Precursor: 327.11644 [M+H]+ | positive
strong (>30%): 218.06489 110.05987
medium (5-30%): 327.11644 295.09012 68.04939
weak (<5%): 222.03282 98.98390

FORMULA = C13H13F3N6O
SMILES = Cc1noc(C)c1CN(C)c1cc(C(F)(F)F)nc2ncnn12
INSTRUMENT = Orbitrap ID-X
COLLISION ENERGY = NCE 20%
